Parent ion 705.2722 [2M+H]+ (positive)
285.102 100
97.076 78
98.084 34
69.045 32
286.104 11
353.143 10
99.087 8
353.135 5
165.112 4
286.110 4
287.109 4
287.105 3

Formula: C14H20N6O3S
Rdbe: 8
Groups: amide; tertiary amine; sulfonamide; piperazine; imidazole
Smiles: CN1CCN(S(=O)(=O)c2cc(C(N)=O)n(C)c2)CC1c1ncc[nH]1
Name: 4-{[3-(1H-imidazol-2-yl)-4-methylpiperazin-1-yl]sulfonyl}-1-methyl-1H-pyrrole-2-carboxamide
Instrument: Bruker timsTOF Pro 2
Collision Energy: 60 eV
Ccs: 230.5
